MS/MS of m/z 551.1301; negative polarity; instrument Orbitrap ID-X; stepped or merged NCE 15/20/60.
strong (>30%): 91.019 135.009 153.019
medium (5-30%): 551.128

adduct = [M-H]-
formula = C28H23ClF2N4O4
fragments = 135.009 C7H3O3-, 91.019 C6H3O-
smiles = Cc1cnc(Cl)nc1-c1ccc(N(Cc2ccc(CNC(=O)C(F)F)cc2)C(=O)c2ccc(O)cc2O)cc1
